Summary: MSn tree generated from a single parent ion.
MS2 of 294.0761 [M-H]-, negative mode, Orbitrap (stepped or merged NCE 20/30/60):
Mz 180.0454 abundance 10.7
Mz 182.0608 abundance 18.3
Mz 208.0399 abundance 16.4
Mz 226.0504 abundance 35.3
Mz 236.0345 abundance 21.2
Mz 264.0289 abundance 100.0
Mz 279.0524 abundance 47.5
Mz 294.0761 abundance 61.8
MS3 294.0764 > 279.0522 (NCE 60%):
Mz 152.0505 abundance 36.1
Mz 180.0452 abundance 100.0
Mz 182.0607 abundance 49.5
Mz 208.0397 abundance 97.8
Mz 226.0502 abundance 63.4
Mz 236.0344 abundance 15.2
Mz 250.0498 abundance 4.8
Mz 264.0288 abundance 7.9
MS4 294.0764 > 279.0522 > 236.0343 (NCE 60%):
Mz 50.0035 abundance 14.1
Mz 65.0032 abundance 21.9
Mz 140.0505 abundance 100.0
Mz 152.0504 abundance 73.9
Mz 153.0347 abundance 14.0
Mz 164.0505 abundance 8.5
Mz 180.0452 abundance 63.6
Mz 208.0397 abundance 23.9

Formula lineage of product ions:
C17H12NO4- -(CH3)-> C16H9NO4- -(C2H3O)-> C14H6NO3-
{"formula": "C17H13NO4", "np_class": "Alkaloids > Tyrosine alkaloids > Aporphine alkaloids", "smiles": "COc1c(OC)c(O)c2c3c(cc4ccccc42)NC(=O)c13", "name": "Piperolactam D", "main_family": "Piperaceae"}
